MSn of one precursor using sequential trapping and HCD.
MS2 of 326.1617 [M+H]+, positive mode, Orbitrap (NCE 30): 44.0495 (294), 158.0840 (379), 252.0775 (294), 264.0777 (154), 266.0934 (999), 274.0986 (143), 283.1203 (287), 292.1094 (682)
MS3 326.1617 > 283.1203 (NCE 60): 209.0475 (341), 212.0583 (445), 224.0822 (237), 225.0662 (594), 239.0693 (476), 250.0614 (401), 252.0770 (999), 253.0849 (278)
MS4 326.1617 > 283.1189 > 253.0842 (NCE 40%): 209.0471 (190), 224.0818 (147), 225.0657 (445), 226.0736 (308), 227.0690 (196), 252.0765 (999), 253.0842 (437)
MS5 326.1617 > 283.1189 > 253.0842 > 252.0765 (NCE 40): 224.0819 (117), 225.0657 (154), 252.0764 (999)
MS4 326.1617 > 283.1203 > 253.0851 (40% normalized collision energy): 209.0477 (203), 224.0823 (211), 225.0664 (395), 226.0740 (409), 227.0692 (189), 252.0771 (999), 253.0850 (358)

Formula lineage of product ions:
C17H20N5O2+ -(C2H5N)-> C15H15N4O2+ -(CH4N)-> C14H11N3O2+ -(H)-> C14H10N3O2+
{"formula": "C17H19N5O2", "smiles": "NCCNc1ccc(NCCN)c2c1C(=O)c1ccncc1C2=O", "name": "Pixantrone"}
